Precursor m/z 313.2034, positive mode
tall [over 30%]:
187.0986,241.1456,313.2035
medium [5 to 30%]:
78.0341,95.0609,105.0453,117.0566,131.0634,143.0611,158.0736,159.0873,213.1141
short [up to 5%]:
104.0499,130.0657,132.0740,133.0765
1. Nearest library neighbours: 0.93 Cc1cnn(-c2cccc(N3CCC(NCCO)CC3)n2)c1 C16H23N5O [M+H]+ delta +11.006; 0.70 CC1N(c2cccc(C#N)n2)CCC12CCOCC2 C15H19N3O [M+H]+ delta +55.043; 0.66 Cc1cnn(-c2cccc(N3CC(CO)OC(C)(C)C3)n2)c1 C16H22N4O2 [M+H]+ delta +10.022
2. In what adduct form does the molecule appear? [M+H]+
3. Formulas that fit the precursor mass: C18H24N4O (+3.6 ppm), C8H22F2N10O (+4.8 ppm), C10H28N6O3S (+5.6 ppm); 18 CHNOPSFCl formulas within 10 ppm
4. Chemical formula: C18H24N4O
5. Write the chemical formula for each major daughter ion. 241.1456 C14H17N4+, 213.1141 C12H13N4+, 187.0986 C10H11N4+
6. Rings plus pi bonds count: 9
7. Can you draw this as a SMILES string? Cc1cnn(-c2cccc(N3CCC(OC4CCC4)CC3)n2)c1
8. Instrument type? Bruker timsTOF Pro 2
9. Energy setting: 20/40/60 eV combined
10. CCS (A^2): 179.9
